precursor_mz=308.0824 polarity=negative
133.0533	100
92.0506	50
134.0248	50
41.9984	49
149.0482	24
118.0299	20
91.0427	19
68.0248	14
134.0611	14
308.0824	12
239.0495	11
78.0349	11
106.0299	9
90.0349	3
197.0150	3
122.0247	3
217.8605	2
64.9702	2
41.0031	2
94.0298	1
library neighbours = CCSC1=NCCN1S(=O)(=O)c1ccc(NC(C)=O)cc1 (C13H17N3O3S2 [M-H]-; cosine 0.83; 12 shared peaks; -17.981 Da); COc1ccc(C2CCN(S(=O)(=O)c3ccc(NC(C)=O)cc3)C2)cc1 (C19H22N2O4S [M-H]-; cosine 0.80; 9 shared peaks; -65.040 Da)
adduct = [M-H]-
formula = C12H15N5O3S
fragments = 133.0533 C8H7NO-, 118.0299 C7H4NO-, 92.0506 C6H6N-, 91.0427 C6H5N-, 41.9984 CNO-
smiles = CC(=O)Nc1ccc(S(=O)(=O)NCCn2cncn2)cc1
instrument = Orbitrap ID-X, MSn scans merged into one pseudo-MS2
collision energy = stepped or merged NCE 20/30/40/60
